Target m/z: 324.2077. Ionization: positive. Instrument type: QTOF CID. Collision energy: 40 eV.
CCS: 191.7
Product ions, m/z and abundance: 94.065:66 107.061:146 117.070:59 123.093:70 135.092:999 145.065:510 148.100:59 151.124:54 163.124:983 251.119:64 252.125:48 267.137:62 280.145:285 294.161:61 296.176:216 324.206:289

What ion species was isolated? [M+H]+
Anyone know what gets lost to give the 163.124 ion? C10H11NO
Molecular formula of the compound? C20H25N3O
What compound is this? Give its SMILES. CCN(CC)c1ccc(CNC(=O)c2ccc3c(c2)CCC3)cn1
